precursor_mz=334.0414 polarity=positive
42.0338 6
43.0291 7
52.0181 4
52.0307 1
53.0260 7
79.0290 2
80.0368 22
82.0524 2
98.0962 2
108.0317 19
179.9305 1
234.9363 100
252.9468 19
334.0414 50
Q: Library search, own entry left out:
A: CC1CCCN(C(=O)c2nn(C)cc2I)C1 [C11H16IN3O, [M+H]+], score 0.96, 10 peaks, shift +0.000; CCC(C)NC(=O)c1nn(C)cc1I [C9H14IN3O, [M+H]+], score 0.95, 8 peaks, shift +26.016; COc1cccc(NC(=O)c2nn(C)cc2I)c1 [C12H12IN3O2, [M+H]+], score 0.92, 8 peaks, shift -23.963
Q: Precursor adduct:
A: [M+H]+
Q: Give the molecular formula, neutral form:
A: C11H16IN3O
Q: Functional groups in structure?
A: amide, pyrazole
Q: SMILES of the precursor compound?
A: Cn1cc(I)c(C(=O)N2CCCCCC2)n1
Q: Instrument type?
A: Orbitrap ID-X, MSn scans merged into one pseudo-MS2
Q: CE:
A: merged NCE 20/40/45/60
